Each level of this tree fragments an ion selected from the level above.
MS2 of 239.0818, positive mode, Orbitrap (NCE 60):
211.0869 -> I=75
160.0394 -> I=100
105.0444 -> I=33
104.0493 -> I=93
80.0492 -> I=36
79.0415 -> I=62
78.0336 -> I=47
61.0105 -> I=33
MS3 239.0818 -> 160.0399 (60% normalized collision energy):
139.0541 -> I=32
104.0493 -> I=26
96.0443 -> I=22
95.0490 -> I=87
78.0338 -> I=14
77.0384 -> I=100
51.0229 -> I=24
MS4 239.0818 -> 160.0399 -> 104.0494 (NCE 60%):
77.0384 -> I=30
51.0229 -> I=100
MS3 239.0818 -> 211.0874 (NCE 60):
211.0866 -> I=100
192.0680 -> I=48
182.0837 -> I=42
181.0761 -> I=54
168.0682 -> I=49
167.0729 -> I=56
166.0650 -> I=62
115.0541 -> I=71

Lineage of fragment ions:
C14H11N2O2+ -(C5H5N)-> C9H6NO2+ -(C2O2)-> C7H6N+
C14H11N2O2+ -(CO)-> C13H11N2O+
Q: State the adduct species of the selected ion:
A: [M+H-H2O]+
Q: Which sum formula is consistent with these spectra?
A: C14H12N2O3
Q: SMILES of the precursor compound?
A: Cc1cccc(C(=O)O)c1NC(=O)c1ccncc1
